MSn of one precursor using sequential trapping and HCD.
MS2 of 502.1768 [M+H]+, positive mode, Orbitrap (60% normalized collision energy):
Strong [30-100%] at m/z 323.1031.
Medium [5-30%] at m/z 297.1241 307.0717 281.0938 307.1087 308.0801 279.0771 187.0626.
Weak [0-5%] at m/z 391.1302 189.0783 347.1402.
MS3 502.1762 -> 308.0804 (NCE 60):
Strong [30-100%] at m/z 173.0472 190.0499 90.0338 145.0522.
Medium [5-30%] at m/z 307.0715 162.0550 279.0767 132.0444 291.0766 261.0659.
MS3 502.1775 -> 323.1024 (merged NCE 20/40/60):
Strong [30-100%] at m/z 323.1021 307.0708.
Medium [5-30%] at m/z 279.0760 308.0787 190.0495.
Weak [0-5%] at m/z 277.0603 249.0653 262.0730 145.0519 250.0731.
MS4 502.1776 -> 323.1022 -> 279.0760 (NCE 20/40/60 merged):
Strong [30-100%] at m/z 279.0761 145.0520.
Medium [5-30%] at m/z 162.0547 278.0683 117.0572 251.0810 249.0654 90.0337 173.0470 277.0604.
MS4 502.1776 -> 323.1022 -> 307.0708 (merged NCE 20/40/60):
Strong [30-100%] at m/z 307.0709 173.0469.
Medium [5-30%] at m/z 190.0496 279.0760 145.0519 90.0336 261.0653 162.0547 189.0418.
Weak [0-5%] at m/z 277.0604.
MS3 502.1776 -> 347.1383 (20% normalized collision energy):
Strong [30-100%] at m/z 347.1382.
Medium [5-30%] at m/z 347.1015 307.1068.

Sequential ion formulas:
C28H25FN3O5+ -(C10H10FNO)-> C18H15N2O4+ -(C2H4O)-> C16H11N2O3+
C28H25FN3O5+ -(C10H10FNO)-> C18H15N2O4+ -(CH4)-> C17H11N2O4+
C28H25FN3O5+ -(C7H6FNO2)-> C21H19N2O3+
formula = C28H24FN3O5
smiles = COc1cc2nccc(Oc3ccc(NC(=O)C4(C(=O)Nc5ccc(F)cc5)CC4)cc3)c2cc1OC
name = Cabozantinib
